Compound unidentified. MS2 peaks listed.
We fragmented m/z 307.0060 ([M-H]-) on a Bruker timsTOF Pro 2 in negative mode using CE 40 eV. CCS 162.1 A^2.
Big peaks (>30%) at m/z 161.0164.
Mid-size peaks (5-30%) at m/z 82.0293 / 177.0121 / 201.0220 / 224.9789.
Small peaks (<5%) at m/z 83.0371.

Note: [M-H]- assumed; M = 307.0060 + 1.0073 = 308.0133 Da.
Of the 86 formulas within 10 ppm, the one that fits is C12H9ClN4O2S (-0.6 ppm, RDBE 10).
Observed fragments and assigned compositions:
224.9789 C10H6ClO2S-, loss of C2H2N4
161.0164 C10H6Cl-, loss of C2H2N4O2S
Each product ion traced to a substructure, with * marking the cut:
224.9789 *S(=O)(=O)c1ccc(Cl)c2ccccc12
161.0164 *c1ccc(Cl)c2ccccc12
Solution: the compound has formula C12H9ClN4O2S and SMILES c12ccccc1c(S(=O)(=O)Nc1nnc[nH]1)ccc2Cl.
